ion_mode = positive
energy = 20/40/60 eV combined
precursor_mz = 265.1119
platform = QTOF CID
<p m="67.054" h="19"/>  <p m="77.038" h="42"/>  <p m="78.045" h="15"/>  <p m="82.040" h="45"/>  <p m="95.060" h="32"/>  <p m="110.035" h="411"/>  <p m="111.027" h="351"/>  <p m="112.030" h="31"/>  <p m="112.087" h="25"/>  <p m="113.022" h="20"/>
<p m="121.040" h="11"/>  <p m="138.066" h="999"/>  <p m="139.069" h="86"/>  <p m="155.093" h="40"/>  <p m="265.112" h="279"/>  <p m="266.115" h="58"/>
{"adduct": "[M+H]+", "candidate_formulas": "C12H16N4OS (+0.5 ppm), C13H22Cl2O (-0.6 ppm), C11H20O5S (+5.6 ppm), C8H16N4O6 (-8.9 ppm); 19 CHNOPSFCl formulas within 10 ppm", "formula": "C12H16N4OS", "smiles": "c1csc(C(C)NC(=O)Nc2cnn(CC)c2)c1"}
